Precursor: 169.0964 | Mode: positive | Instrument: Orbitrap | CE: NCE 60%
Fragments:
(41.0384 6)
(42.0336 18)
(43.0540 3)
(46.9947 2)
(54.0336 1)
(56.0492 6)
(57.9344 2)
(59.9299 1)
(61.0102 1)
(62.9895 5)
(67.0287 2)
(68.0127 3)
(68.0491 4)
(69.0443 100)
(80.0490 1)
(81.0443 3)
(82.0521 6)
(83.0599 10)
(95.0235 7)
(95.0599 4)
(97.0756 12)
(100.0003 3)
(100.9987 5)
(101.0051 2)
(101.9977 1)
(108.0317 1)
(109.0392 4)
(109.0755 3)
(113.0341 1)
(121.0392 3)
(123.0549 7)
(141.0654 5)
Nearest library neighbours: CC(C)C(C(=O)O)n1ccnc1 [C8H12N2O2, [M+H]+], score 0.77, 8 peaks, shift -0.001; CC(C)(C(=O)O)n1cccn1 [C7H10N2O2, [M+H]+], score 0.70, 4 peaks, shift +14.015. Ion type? [M+H]+. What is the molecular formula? C8H12N2O2. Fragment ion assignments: 97.0756 C5H9N2+, 83.0599 C4H7N2+, 69.0443 C3H5N2+. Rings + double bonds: 4. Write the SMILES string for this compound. CCc1c(C(=O)O)cnn1CC. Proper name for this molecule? 1,5-diethyl-1H-pyrazole-4-carboxylic acid.
